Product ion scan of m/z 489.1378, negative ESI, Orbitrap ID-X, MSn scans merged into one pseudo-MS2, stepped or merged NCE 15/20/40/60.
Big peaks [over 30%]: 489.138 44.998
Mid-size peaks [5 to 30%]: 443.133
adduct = [M+HCOO]-
candidate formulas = C24H25FO5S (-2.4 ppm), C14H21ClN10O5 (+2.5 ppm), C24H22F2O6 (+2.6 ppm), C16H27ClF2N4O4S (-3.1 ppm); 131 CHNOPSFCl formulas within 5 ppm
formula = C24H25FO5S
precursor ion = C25H26FO7S-
fragments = 443.133 C24H24FO5S-
rdbe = 12
class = Carbohydrates and carbohydrate conjugates
smiles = c1c(C2OC(CO)C(O)C(O)C2O)ccc(C)c1Cc1ccc(-c2ccc(F)cc2)s1
name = Canagliflozin
